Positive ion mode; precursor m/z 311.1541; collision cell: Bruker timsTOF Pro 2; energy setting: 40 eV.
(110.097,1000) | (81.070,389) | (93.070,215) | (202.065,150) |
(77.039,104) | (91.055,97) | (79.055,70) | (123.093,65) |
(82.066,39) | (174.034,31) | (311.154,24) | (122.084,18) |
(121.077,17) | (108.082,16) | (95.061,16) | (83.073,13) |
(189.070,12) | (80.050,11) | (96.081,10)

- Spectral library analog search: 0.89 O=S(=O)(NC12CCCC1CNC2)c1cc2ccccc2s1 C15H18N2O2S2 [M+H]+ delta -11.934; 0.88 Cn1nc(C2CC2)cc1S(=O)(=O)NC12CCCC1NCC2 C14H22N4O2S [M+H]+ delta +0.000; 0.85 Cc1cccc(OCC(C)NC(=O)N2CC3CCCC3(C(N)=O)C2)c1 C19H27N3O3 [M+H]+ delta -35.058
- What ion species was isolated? [M+H]+
- Formulas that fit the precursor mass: C14H22N4O2S (+1.5 ppm), C21H23Cl (-6.5 ppm), C10H22N4O7 (-6.5 ppm), C14H19FN4O3 (+8.7 ppm); 28 CHNOPSFCl formulas within 10 ppm
- Deduce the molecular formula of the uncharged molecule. C14H22N4O2S
- Annotated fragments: 202.065 C7H12N3O2S+; 110.097 C7H12N+; 93.070 C7H9+; 81.070 C6H9+; 77.039 C6H5+
- Suggested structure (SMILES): Cn1nc(C2CC2)cc1S(=O)(=O)NC12CCCC1CNC2
